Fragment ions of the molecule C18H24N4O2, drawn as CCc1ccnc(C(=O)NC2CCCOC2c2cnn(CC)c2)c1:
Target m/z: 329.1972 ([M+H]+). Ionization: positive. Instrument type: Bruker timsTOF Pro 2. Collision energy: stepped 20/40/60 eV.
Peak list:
{"mass_to_charge": [81.0458, 106.0660, 109.0771, 123.0927, 134.0612, 151.0878, 179.1194, 233.1294],
 "height": [0.07, 0.09, 0.24, 0.07, 0.03, 0.21, 1.00, 0.04]}
